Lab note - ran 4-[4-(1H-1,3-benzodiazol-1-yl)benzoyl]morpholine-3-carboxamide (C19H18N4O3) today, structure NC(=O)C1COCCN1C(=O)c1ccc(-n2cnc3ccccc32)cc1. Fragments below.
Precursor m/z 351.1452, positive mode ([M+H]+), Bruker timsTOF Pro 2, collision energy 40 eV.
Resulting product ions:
351.1456   100 = C19H19N4O3+
194.0847   78 = C13H10N2+
221.0714   34 = C14H9N2O+
308.1395   23 = C18H18N3O2+
306.1238   21 = C18H16N3O2+
193.0768   15 = C13H9N2+
250.0981   13 = C15H12N3O+
239.0823   9
266.0930   8
223.0862   8 = C14H11N2O+
208.0998   7
238.0994   3 = C14H12N3O+
CCS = 190.6
